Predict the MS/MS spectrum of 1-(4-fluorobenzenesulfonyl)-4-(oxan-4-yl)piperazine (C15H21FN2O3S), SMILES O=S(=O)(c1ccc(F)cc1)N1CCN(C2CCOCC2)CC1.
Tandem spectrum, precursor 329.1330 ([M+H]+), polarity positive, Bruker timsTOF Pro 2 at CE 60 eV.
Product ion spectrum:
Major [over 30%]: 84.082 [C5H10N+] 85.077 [C4H9N2+] 114.091 [C6H12NO+] 128.108 [C7H14NO+]. Moderate [5 to 30%]: 67.055 [C5H7+] 68.050 [C4H6N+] 70.066 [C4H8N+] 82.065 [C5H8N+] 83.051 [C5H7O+] 83.061 [C4H7N2+] 95.030 [C6H4F+] 96.081 [C6H10N+] 97.077 [C5H9N2+] 111.093 [C6H11N2+] 125.108 [C7H13N2+] 126.091 [C7H12NO+].
